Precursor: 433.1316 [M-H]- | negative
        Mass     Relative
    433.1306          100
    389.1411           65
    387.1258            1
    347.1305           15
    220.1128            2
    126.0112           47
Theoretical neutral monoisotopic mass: 434.1397
What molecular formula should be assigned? C25H23ClN2O3
Which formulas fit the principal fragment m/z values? 389.1411 C24H22ClN2O-; 347.1305 C22H20ClN2-; 126.0112 C6H5ClN-
Can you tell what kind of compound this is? Quinolines and derivatives / Phenylquinolines
Proposed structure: CC(=O)N1c2ccc(-c3ccc(C(=O)O)cc3)cc2C(Nc2ccc(Cl)cc2)CC1C
MS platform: Orbitrap ID-X
Energy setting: stepped or merged NCE 20/30/60
